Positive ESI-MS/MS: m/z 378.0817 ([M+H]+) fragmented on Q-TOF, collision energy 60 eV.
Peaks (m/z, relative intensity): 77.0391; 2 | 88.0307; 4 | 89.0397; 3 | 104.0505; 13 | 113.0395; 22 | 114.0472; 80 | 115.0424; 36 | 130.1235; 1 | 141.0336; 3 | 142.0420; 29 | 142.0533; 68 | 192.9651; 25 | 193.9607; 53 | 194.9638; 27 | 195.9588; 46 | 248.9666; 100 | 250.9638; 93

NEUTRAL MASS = 377.0739
FORMULA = C17H20BrN3O2
SMILES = CCN(CC1CCOC1)C(=O)c1[nH]nc(-c2ccccc2)c1Br
